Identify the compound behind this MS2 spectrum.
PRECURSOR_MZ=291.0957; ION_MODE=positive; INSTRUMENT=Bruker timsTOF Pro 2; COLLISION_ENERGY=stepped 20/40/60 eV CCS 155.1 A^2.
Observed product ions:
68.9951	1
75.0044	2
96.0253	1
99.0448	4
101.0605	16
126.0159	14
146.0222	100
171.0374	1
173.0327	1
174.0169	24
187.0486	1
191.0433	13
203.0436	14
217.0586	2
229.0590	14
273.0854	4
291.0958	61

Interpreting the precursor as [M+H]+ gives M = 291.0957 - 1.0073, i.e. 290.0884 Da.
Elemental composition C12H13F3N2O3 (+2.1 ppm, RDBE 6), picked from 43 formulas within 10 ppm.
Key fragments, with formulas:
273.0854 C12H12F3N2O2+, loss of water (H2O)
229.0590 C10H8F3N2O+, loss of C2H6O2
203.0436 C8H6F3N2O+, loss of C4H8O2
191.0433 C7H6F3N2O+, loss of C5H8O2
174.0169 C7H3F3NO+, loss of C5H11NO2
146.0222 C6H3F3N+, loss of C6H11NO3
101.0605 C5H9O2+, loss of C7H5F3N2O
99.0448 C5H7O2+, loss of C7H7F3N2O
Suggested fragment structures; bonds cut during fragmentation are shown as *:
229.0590 *CC(*)CNC(=O)c1ncccc1C(F)(F)F
203.0436 *CNC(=O)c1ncccc1C(F)(F)F
191.0433 *NC(=O)c1ncccc1C(F)(F)F
174.0169 *C(=O)c1ncccc1C(F)(F)F
The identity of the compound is O=C(NCC1COCCO1)c1ncccc1C(F)(F)F, formula C12H13F3N2O3.
Stereochemistry: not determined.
